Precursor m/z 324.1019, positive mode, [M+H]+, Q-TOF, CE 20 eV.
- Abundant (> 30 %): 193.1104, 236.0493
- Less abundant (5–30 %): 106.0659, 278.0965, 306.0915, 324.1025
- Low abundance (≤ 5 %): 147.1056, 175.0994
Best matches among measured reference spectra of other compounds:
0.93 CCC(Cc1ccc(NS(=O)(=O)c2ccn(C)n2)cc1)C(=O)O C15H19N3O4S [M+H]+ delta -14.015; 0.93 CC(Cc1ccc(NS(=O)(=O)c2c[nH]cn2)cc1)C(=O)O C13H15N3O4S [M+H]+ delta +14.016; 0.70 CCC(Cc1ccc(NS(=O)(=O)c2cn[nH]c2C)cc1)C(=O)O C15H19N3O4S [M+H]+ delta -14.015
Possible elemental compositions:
C14H17N3O4S (+2.0 ppm), C12H19FNO6P (+3.8 ppm), C15H10FN7O (+4.8 ppm); 65 CHNOPSFCl formulas within 10 ppm
Molecular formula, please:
C14H17N3O4S
Annotation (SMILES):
CCC(Cc1ccc(NS(=O)(=O)c2c[nH]cn2)cc1)C(=O)O
